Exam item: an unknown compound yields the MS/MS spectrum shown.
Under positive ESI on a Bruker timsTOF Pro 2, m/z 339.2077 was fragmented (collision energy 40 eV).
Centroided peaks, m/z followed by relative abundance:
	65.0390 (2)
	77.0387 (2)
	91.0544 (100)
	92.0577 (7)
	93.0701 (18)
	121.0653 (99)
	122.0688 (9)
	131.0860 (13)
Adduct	[M+H]+
Formula	C21H26N2O2
Smiles	COc1ccccc1CN(C)CC(=O)NC1CCCc2ccccc21
Name	2-{[(2-methoxyphenyl)methyl](methyl)amino}-N-(1,2,3,4-tetrahydronaphthalen-1-yl)acetamide
